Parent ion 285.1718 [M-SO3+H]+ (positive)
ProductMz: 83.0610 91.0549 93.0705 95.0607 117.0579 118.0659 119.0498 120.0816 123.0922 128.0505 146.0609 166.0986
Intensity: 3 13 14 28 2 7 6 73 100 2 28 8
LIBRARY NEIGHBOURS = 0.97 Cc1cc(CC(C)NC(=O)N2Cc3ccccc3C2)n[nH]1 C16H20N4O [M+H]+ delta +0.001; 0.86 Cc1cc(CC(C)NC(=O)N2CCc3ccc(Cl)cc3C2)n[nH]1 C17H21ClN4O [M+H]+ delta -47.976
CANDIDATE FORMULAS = C8H20Cl2F2N10 (-1.1 ppm), C16H20N4O4S (+2.2 ppm), C12H26ClFN2O5S (-5.9 ppm), C9H20F3N6O4P (-6.1 ppm), C13H26F2O5S2 (+6.5 ppm); 111 CHNOPSFCl formulas within 10 ppm
FORMULA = C16H20N4O4S
FRAGMENTS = 123.0922 C7H11N2+; 120.0816 C8H10N+; 95.0607 C5H7N2+
SMILES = O=S(=O)(c1ccc(C(N)=O)o1)N1CCN(CCc2cccnc2)CC1
INSTRUMENT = Bruker timsTOF Pro 2
COLLISION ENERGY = 40 eV
CCS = 171.6
